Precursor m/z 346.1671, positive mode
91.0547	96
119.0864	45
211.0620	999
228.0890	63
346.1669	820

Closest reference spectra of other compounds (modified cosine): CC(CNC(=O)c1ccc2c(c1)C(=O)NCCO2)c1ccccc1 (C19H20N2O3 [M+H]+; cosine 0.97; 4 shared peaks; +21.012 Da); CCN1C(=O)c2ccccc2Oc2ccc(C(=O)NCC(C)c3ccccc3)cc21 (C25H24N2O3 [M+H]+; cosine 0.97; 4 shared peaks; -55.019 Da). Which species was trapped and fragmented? [M+H]+. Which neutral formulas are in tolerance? C9H24FN7O4S (+1.1 ppm), C20H19N5O (+2.5 ppm), C16H24FNO6 (+3.1 ppm), C9H25ClFN9S (-8.1 ppm); 46 CHNOPSFCl formulas within 10 ppm. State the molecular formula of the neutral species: C20H19N5O. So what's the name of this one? 4-(5-amino-4-cyano-1H-pyrazol-1-yl)-N-(2-phenylpropyl)benzamide. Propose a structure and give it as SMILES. CC(CNC(=O)c1ccc(-n2ncc(C#N)c2N)cc1)c1ccccc1. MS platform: Bruker timsTOF Pro 2. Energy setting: 20 eV. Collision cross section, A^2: 194.0.
